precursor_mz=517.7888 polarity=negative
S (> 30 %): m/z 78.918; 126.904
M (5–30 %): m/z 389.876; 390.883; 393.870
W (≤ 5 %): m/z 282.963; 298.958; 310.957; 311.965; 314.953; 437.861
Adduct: [M-H]-
Formula: C15H8Br2INO2
Precursor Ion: C15H7Br2INO2-
Fragments: 393.870 C14H6BrIN-, 390.883 C15H7Br2NO2-, 389.876 C15H6Br2NO2-, 126.904 I-, 78.918 Br-
Smiles: O=C1Nc2ccc(I)cc2C1=Cc1cc(Br)c(O)c(Br)c1
Instrument: Orbitrap ID-X
Collision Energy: NCE 60
